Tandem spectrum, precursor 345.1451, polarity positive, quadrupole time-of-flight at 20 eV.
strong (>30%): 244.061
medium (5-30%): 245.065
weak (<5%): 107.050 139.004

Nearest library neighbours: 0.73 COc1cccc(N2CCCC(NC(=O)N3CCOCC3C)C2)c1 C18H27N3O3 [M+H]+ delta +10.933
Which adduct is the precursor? [M+H]+
Write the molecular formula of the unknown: C18H20N2O5
Formula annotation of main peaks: 244.061 C13H10NO4+
Double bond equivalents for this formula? 10
Title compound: 5-[(4-{[N-(propan-2-yl)acetamido]methyl}phenyl)carbamoyl]furan-3-carboxylic acid
Structure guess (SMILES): CC(=O)N(Cc1ccc(NC(=O)c2cc(C(=O)O)co2)cc1)C(C)C
